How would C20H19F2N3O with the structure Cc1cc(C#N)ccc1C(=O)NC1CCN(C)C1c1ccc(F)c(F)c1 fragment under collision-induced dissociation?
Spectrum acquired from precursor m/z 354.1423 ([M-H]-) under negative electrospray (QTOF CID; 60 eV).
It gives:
high (30-100%): 116.0505 [C8H6N-]. mid (5-30%): 93.0139 [C6H2F-] / 113.0205 [C6H3F2-]. low (0-5%): 141.0456 [C9H5N2-] / 179.0556 [C10H7F2N-].
Ion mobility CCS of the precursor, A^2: 185.5
